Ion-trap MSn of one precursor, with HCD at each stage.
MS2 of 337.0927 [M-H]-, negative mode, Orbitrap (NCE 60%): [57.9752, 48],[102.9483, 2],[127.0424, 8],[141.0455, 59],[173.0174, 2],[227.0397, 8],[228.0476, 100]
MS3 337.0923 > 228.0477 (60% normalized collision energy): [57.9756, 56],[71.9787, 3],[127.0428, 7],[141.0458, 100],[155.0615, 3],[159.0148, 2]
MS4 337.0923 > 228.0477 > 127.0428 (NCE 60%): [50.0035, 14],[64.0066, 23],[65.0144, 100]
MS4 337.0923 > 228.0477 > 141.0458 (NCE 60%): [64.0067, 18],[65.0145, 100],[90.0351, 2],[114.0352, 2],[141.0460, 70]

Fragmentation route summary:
C18H14FN4S- -(C7H6F)-> C11H8N4S-
formula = C18H15FN4S
smiles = Cn1c(SCc2ccc(F)cc2)nnc1-c1c[nH]c2ccccc12
